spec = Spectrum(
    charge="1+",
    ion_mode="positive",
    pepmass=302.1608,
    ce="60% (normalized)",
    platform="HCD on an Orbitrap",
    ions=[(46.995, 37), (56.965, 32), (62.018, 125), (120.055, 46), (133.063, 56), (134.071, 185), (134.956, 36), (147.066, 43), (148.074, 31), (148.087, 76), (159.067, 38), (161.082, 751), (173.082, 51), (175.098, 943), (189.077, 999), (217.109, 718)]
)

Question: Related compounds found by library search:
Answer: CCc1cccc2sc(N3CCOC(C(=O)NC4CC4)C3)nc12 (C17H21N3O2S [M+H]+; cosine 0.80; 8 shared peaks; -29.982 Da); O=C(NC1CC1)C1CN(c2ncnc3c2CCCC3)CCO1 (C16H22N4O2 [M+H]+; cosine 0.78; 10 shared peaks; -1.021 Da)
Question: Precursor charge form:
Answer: [M+H]+
Question: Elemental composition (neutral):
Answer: C15H19N5O2
Question: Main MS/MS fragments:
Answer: 217.109 C11H13N4O+, 189.077 C9H9N4O+, 175.098 C9H11N4+, 173.082 C9H9N4+, 161.082 C8H9N4+, 134.071 C7H8N3+, 133.063 C7H7N3+, 120.055 C6H6N3+
Question: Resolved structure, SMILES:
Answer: C1COC(C(=O)NC2CC2)CN1c1nc2cccnc2n1C
